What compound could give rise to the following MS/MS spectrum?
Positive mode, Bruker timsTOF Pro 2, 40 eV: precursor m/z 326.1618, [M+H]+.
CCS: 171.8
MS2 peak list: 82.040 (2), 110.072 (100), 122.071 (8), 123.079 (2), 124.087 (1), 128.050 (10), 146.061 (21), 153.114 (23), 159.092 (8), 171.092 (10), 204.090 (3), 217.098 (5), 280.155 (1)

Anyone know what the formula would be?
C17H19N5O2
Notes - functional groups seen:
amide, lactam, benzene ring
What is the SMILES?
CN(Cc1nnc2n1CCC2)C(=O)C1CC(=O)Nc2ccccc21
